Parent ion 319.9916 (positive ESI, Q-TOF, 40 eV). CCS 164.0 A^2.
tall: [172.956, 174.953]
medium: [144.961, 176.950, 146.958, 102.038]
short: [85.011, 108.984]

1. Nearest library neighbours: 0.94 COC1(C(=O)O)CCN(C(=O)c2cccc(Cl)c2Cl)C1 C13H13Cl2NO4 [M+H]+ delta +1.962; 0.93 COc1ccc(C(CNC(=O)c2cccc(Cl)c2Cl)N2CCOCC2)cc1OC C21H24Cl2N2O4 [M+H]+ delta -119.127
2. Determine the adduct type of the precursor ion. [M+H]+
3. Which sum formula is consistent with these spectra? C12H11Cl2NO3S
4. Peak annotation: 172.956 C7H3Cl2O+, 144.961 C6H3Cl2+, 102.038 C4H8NS+
5. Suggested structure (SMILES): c1(C(=O)NC2(C(=O)O)CCSC2)cc(Cl)ccc1Cl
